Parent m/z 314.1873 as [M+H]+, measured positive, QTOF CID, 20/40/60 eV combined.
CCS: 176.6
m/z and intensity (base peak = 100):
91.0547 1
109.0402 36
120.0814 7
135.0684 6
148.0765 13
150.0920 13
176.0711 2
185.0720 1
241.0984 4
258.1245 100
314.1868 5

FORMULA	C18H23N3O2
SMILES	Cc1ccc2c(c1)OCCN2C(=O)c1cnn(C(C)(C)C)c1C
